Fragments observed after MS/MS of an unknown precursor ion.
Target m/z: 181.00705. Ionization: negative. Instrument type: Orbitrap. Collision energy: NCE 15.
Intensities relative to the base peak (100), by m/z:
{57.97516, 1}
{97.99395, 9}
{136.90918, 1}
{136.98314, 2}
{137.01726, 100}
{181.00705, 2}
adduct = [M-H]-
neutral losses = CO2 (carbon dioxide) to 137.01726
formula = C7H6N2O2S
name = 3-Methylimidazo[2,1-b]thiazole-2-carboxylic acid
smiles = Cc1c(C(=O)O)sc2nccn12
